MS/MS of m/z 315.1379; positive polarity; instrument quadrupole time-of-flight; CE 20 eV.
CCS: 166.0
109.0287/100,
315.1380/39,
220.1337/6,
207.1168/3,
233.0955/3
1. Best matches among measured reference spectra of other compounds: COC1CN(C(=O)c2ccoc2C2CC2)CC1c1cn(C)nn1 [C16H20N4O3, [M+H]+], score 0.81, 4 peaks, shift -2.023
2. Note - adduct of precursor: [M+H]+
3. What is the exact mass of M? 314.1300
4. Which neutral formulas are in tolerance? C14H22N2O4S (+1.9 ppm), C15H18N6S (-2.4 ppm), C13H27ClO4S (-3.9 ppm), C15H15FN6O (+4.7 ppm); 47 CHNOPSFCl formulas within 10 ppm
5. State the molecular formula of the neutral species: C14H22N2O4S
6. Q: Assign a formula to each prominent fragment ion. 233.0955 C9H17N2O3S+; 220.1337 C13H18NO2+; 207.1168 C8H19N2O2S+; 109.0287 C6H5O2+
7. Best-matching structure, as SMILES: Cc1occc1C(=O)N1CCCCC1CCNS(C)(=O)=O
